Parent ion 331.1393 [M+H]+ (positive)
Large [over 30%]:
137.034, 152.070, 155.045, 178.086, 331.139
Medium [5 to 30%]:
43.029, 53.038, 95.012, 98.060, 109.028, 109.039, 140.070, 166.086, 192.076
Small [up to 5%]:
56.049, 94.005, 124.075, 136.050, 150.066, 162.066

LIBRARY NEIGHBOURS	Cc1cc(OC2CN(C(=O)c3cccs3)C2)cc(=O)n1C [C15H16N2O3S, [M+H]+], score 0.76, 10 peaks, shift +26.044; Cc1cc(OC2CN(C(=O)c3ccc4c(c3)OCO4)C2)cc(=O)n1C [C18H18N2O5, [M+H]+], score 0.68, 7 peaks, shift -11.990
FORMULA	C16H18N4O4
SMILES	Cc1cc(OC2CN(C(=O)c3ccc(=O)n(C)n3)C2)cc(=O)n1C
INSTRUMENT	Orbitrap ID-X
COLLISION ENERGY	NCE 20/30/60 merged
